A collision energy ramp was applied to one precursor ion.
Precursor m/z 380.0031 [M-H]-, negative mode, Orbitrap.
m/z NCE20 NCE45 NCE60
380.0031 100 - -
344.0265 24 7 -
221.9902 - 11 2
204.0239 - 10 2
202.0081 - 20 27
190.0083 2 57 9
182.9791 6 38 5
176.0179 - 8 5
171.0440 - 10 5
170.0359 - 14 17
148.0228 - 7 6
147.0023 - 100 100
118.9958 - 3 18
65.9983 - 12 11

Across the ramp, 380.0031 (C16H12Cl2N3O2S-) is the base peak at the low end and 147.0023 (C7H3N2S-) at the high end.
1. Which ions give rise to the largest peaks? 344.0265 C16H11ClN3O2S-; 221.9902 C9H5ClN3S-; 202.0081 C9H4N3OS-; 190.0083 C8H4N3OS-; 182.9791 C7H4ClN2S-; 147.0023 C7H3N2S-; 65.9983 C3NO-
2. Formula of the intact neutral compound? C16H13Cl2N3O2S
3. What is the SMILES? C(O)(CNC(=O)c1cn[nH]c1-c1ccc(Cl)s1)c1cccc(Cl)c1
